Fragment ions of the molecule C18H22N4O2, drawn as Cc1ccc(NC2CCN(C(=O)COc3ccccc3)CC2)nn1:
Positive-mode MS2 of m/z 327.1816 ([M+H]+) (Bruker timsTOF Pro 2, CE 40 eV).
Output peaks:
77.0387 35 C6H5+
79.0541 22 C6H7+
107.0493 100 C7H7O+
110.0716 58 C5H8N3+
148.0867 16 C8H10N3+
149.0950 13
162.1031 15 C9H12N3+
190.1237 14 C12H16NO+
